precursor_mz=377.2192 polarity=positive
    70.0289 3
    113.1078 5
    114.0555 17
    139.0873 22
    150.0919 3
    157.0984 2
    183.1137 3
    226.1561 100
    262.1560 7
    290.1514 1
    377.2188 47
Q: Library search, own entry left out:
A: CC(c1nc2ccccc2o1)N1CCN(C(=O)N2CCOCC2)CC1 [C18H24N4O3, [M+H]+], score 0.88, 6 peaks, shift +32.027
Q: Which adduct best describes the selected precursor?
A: [M+H]+
Q: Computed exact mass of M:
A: 376.2111
Q: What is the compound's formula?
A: C19H28N4O4
Q: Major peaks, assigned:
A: 226.1561 C11H20N3O2+, 139.0873 C7H11N2O+, 114.0555 C5H8NO2+
Q: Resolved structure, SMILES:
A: c1cccc(OC)c1NC(=O)C(C)N1CCN(C(=O)N2CCOCC2)CC1
Q: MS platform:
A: Bruker timsTOF Pro 2
Q: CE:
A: stepped 20/40/60 eV
Q: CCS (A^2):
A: 199.8
